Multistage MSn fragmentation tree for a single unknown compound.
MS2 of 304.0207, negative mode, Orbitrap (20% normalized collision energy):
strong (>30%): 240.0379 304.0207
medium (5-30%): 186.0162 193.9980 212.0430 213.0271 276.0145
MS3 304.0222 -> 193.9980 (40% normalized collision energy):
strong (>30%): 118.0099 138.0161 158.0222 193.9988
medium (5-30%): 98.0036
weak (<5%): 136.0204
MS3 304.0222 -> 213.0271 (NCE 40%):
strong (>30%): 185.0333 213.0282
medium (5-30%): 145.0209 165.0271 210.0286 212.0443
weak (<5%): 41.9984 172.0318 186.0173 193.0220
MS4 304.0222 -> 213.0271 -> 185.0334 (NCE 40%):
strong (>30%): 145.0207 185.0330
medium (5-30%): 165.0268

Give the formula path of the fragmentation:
C10H6ClF3N5O- -(C3H2N4O)-> C7H4ClF3N-
Adduct: [M-H]-
Formula: C10H7ClF3N5O
Smiles: O=C(Cn1cnnn1)Nc1cc(C(F)(F)F)ccc1Cl
